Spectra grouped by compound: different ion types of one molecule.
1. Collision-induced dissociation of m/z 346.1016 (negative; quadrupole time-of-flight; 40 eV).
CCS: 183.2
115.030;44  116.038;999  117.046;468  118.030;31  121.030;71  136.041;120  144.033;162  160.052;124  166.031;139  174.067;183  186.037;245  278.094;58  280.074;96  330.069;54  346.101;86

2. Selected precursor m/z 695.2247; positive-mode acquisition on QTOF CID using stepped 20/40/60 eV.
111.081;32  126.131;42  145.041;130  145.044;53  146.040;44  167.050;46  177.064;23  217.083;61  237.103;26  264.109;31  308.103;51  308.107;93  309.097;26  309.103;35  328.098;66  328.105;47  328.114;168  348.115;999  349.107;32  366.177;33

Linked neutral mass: 347.1089 from 346.1016 as [M-H]-; 347.1087 from 695.2247 as [2M+H]+
formula: C17H15F2N3O3
fragments: from the [M-H]- precursor, 186.037 C8H6F2NO2-; 174.067 C9H8N3O-; 144.033 C8H4N2O-; 117.046 C7H5N2-; 116.038 C7H4N2-
smiles: COc1cc(CNC(=O)c2ccc3[nH]cnc3c2)ccc1OC(F)F
